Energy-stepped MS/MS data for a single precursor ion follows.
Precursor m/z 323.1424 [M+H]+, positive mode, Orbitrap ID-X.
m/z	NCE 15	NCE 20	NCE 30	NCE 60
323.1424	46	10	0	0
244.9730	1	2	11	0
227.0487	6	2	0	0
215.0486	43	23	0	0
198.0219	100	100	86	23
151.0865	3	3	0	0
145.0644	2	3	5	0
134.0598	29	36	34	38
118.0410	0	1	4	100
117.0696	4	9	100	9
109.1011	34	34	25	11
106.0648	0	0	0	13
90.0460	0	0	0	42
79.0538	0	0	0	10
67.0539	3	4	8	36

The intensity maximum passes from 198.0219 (C8H8NO3S+) at low energy to 118.0410 (C8H6O+) at high energy.
Peak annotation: 215.0486 C8H11N2O3S+; 198.0219 C8H8NO3S+; 134.0598 C8H8NO+; 118.0410 C8H6O+; 109.1011 C8H13+; 106.0648 C7H8N+; 90.0460 C7H6+; 67.0539 C5H7+
Formula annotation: C16H22N2O3S
Annotated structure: NS(=O)(=O)Cc1cccc(C(=O)NC2CC23CCCCC3)c1
